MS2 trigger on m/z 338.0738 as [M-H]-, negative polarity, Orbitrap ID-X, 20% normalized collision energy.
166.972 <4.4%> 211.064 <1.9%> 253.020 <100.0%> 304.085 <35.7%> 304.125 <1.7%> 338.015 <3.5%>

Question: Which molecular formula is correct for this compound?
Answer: C15H18ClN3O2S
Question: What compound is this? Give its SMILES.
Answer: C1CC1C(=O)NC(=S)Nc1cc(NC(=O)CCC)ccc1Cl
